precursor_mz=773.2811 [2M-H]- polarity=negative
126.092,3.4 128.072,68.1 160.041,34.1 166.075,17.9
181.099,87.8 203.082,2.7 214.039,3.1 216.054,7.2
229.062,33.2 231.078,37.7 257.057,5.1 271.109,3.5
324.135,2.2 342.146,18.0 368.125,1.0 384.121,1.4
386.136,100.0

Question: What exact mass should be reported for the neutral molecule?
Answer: 387.1430
Question: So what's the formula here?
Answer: C19H21N3O6
Question: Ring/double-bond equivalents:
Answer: 11
Question: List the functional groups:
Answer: carboxylic acid; amide; imide; benzene ring; piperidine
Question: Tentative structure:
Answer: c1c(C(=O)N(C)CC(=O)N2CCCC(C(=O)O)C2)ccc2c1C(=O)N(C)C2=O
Question: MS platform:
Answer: Bruker timsTOF Pro 2
Question: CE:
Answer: 60 eV
Question: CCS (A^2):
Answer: 257.5
